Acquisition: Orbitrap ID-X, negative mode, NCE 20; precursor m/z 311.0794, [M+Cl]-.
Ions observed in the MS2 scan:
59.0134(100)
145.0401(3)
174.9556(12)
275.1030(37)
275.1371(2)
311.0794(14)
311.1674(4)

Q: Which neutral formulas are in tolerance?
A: C8H17N6O3P (+0.1 ppm), C9H16F4N2O3 (+1.1 ppm), C11H20ClF3O2 (-1.4 ppm), C14H19ClF2O (+2.7 ppm), C14H16N2O4 (-3.7 ppm); 11 CHNOPSFCl formulas within 5 ppm
Q: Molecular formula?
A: C14H16N2O4
Q: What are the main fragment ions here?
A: 275.1030 C14H15N2O4-; 145.0401 C8H5N2O-; 59.0134 C2H3O2-
Q: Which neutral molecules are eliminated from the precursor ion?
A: ClH (hydrogen chloride) to 275.1030
Q: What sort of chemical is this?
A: 1-benzopyrans
Q: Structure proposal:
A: CC(=O)N(O)C1c2cc(C#N)ccc2OC(C)(C)C1O
